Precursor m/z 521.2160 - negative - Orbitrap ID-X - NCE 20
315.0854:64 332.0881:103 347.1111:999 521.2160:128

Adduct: [M-H]-
Formula: C30H34O8
Class: Benzenoids > Phenols > Benzenediols
Smiles: COC(=O)C1(Cc2ccc(O)c(CC=C(C)C)c2)OC(=O)C(OC)=C1c1cc(O)c(O)c(CC=C(C)C)c1
